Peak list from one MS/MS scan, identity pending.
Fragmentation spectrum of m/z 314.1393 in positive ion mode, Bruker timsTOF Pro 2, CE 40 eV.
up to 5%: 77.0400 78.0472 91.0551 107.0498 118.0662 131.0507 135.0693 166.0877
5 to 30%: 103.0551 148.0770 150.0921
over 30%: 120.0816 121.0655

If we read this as [M+H]+, the neutral should be 314.1393 - 1.0073 = 313.1320 Da.
Taking C18H19NO4 from the 37 candidates at 10 ppm (+2.0 ppm error, RDBE 10).
What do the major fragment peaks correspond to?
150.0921 C9H12NO+, loss of C9H8O3
148.0770 C9H10NO+, loss of C9H10O3
121.0655 C8H9O+, loss of C10H11NO3; methoxybenzyl
120.0816 C8H10N+, loss of C10H10O4
103.0551 C8H7+, loss of C10H13NO4
Output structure c1cccc(C(CNC(=O)Cc2ccc(OC)cc2)C(=O)O)c1, formula C18H19NO4.
